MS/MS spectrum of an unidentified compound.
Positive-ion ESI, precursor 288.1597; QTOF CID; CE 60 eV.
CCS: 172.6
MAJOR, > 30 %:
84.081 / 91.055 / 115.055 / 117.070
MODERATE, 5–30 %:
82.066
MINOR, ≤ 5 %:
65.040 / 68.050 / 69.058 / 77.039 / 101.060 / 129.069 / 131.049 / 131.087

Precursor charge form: [M+H]+. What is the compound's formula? C17H21NO3. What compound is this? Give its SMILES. CC1(C(=O)O)CCN(C(=O)CCC=Cc2ccccc2)C1.
